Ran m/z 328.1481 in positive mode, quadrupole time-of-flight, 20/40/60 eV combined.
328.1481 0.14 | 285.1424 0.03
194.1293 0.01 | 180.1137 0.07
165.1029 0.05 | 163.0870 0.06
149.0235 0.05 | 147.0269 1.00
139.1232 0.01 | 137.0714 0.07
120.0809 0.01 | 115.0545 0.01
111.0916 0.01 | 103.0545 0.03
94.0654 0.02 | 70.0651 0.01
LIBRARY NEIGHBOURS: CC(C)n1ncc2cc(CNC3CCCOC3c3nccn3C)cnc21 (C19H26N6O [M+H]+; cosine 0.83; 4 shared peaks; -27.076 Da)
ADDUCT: [M+H]+
NEUTRAL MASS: 327.1405
CANDIDATE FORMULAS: C18H21N3OS (+0.9 ppm), C16H26NO2PS (-4.2 ppm), C15H22ClF4N (+9.6 ppm); 41 CHNOPSFCl formulas within 10 ppm
FORMULA: C18H21N3OS
FRAGMENTS: 180.1137 C9H14N3O+, 165.1029 C9H13N2O+, 163.0870 C9H11N2O+, 147.0269 C9H7S+, 137.0714 C7H9N2O+
GROUPS: tertiary amine, urea, benzene ring, pyrrolidine, thiophene
SMILES: O=C(NCc1csc2ccccc12)N1CCC(N2CC=CC2)C1
